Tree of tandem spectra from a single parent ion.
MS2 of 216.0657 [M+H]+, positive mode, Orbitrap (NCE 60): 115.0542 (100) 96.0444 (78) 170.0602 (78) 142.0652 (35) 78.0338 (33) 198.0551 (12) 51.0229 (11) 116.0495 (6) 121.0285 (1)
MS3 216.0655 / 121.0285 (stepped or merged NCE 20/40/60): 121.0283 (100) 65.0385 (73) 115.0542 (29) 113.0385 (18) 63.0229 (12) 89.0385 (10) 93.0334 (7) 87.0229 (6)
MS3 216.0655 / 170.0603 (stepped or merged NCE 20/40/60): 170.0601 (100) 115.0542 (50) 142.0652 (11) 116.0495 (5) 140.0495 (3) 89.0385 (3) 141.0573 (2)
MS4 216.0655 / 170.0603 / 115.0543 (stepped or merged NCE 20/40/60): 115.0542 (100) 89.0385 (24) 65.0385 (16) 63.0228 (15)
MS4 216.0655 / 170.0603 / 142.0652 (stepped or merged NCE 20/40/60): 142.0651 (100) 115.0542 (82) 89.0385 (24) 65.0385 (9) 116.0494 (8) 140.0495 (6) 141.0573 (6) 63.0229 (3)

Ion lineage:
C12H10NO3+, minus C5H5NO gives C7H5O2+
C12H10NO3+, minus CH2O2 gives C11H8NO+, minus C2HNO gives C9H7+
C12H10NO3+, minus CH2O2 gives C11H8NO+, minus CO gives C10H8N+
Q: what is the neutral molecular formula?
C12H9NO3
Identity:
2-(pyridin-2-yloxy)benzoic acid
Structure, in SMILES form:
c1(Oc2ccccn2)ccccc1C(=O)O
